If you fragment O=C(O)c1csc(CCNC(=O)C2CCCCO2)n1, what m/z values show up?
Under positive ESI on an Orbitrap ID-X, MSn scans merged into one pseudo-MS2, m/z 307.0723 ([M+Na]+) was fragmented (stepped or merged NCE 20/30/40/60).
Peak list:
307.0739, Intensität 1.000 <C12H16N2NaO4S+>
205.0949, Intensität 0.264
263.0835, Intensität 0.240 <C11H16N2NaO2S+>
73.0648, Intensität 0.158 <C4H9O+>
79.0212, Intensität 0.110
55.0541, Intensität 0.093 <C4H7+>
